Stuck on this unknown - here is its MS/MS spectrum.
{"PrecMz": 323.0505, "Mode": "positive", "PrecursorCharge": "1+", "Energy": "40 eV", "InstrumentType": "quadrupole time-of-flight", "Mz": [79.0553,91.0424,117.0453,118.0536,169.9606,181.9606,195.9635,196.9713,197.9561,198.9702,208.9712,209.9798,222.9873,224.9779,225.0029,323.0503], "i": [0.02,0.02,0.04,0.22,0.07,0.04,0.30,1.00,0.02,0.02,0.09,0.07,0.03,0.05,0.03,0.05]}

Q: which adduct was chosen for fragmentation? [M+H]+
Based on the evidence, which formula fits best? C13H15BrN4O
Compound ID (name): 1-{2-[4-(5-bromopyridin-3-yl)-1H-1,2,3-triazol-1-yl]ethyl}cyclobutan-1-ol
What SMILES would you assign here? OC1(CCn2cc(-c3cncc(Br)c3)nn2)CCC1
